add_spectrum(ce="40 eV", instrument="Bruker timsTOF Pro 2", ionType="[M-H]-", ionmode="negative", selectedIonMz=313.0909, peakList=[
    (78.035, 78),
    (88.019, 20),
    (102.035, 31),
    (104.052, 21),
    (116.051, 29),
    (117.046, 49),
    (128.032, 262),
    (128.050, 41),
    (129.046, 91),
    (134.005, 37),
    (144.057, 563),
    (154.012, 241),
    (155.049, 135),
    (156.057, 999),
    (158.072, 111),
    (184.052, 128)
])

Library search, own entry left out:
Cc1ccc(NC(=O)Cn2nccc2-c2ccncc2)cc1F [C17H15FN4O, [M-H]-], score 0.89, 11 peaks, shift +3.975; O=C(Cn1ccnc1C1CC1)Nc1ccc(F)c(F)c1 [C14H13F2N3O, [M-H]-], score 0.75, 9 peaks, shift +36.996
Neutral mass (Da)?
314.0979
Anyone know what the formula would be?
C16H12F2N4O
Q: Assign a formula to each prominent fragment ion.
184.052 C10H6N3O-, 156.057 C9H6N3-, 154.012 C7H2F2NO-, 144.057 C8H6N3-, 128.032 C6H4F2N-
Assign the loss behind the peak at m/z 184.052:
C6H5F2N
Equivalents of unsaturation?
12
What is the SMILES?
c1cnn(CC(=O)Nc2ccc(F)c(F)c2)c1-c1ccncc1
